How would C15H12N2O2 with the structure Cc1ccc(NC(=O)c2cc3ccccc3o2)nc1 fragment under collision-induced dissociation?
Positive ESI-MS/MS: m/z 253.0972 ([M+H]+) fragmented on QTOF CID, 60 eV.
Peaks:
HIGH	89.0389
MID	92.0499,145.0289
CCS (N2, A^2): 155.9
